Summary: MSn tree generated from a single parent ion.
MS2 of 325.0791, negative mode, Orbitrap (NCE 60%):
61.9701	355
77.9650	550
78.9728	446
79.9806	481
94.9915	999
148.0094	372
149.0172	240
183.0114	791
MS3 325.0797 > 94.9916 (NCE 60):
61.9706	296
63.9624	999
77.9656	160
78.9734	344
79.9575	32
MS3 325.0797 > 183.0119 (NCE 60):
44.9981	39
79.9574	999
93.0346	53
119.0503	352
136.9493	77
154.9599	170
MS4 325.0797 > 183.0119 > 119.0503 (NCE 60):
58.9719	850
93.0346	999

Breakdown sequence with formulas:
C13H17N4O2S2- -(C13H14N2S)-> H3N2O2S-
ADDUCT	[M-H]-
FORMULA	C13H18N4O2S2
SMILES	NS(=O)(=O)NCC1CCCN(c2nc3ccccc3s2)C1
